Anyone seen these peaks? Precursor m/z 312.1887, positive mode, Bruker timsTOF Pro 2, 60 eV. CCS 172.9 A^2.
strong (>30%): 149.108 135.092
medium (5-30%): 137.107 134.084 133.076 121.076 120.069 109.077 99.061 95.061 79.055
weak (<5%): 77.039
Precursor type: [M+H]+. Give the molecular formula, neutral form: C16H23F2N3O. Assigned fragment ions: 149.108 C9H13N2+; 137.107 C8H13N2+; 135.092 C8H11N2+; 134.084 C8H10N2+; 133.076 C8H9N2+; 121.076 C7H9N2+; 120.069 C7H8N2+; 99.061 C6H8F+. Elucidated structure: Cc1cn2c(n1)C(CNC(=O)C1CCCC(F)(F)C1)CCC2. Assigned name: 3,3-difluoro-N-({2-methyl-5H,6H,7H,8H-imidazo[1,2-a]pyridin-8-yl}methyl)cyclohexane-1-carboxamide.
